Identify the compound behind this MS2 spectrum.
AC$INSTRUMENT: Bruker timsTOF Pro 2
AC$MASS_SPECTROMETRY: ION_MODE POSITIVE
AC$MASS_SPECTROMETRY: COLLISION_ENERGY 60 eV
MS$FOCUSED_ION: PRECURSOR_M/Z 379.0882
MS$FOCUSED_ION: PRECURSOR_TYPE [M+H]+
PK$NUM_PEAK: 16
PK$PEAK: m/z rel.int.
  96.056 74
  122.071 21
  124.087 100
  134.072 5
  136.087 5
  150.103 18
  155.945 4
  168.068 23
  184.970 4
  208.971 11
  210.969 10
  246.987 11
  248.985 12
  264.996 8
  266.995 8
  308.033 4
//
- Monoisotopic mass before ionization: 378.0804
- What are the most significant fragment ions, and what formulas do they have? 124.087 C6H10N3+; 122.071 C6H8N3+; 96.056 C4H6N3+
- What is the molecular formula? C15H19BrN6O
- Substructures: amide; aniline nitrogen; pyridine; piperidine; aryl bromide
- Deduced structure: CCn1cnnc1C1CCCN(c2cc(Br)cnc2C(N)=O)C1
